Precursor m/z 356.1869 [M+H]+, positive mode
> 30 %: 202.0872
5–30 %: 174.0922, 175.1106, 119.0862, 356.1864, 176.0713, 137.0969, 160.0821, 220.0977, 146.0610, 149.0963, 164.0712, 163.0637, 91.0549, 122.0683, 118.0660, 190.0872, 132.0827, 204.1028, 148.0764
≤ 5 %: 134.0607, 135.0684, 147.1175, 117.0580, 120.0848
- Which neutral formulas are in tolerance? C21H25NO4 (+3.6 ppm), C15H34NO2PS2 (+7.8 ppm), C18H27ClFN3O (-8.6 ppm); 43 CHNOPSFCl formulas within 10 ppm
- Provide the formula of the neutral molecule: C21H25NO4
- Fragmentation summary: 220.0977 C12H14NO3+; 202.0872 C12H12NO2+; 176.0713 C10H10NO2+; 175.1106 C12H15O+; 174.0922 C11H12NO+; 146.0610 C9H8NO+; 137.0969 C9H13O+; 119.0862 C9H11+
- Anything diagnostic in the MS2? 91.0549 = benzyl/tropylium
- Please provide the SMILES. Cc1ccc(C)c(OCC(O)COc2ccc3c(c2)NC(=O)CC3)c1C
- Instrument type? Bruker timsTOF Pro 2
- Energy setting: 20/40/60 eV combined
- Collision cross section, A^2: 179.1
